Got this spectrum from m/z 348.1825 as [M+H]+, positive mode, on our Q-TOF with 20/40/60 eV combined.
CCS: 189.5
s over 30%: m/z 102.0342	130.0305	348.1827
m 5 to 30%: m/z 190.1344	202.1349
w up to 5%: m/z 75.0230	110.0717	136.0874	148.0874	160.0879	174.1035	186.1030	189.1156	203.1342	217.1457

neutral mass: 347.1746
formula: C20H21N5O
rdbe: 13
name: 3-[(3R,4R)-3-cyclopropyl-4-(3-cyclopropyl-1H-1,2,4-triazol-5-yl)pyrrolidine-1-carbonyl]benzonitrile
smiles: C(=O)(c1cccc(C#N)c1)N1CC(c2nc(C3CC3)n[nH]2)C(C2CC2)C1
